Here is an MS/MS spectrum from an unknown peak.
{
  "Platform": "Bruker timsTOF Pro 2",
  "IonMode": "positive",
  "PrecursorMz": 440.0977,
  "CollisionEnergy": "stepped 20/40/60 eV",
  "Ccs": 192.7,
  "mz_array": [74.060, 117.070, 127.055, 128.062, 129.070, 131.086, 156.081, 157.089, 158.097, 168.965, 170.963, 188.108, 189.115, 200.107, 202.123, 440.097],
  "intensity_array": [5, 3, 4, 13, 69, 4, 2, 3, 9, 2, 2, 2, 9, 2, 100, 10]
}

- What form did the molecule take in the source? [M+H]+
- Give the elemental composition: C22H22BrN3O2
- Which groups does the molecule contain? tertiary amine, benzene ring, morpholine, aryl bromide
- Translate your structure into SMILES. Brc1cccc(Cc2noc(CN3CCOC4(CCc5ccccc54)C3)n2)c1
